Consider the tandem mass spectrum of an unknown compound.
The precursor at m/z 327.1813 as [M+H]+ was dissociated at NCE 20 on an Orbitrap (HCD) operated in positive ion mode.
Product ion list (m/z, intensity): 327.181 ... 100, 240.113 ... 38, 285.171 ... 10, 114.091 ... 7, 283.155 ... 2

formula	C18H22N4O2
groups	ketone, tertiary amine, benzene ring, morpholine, imidazole, pyrazole
smiles	CC(=O)c1c(C)nn2c3ccccc3n(CCN3CCOCC3)c12
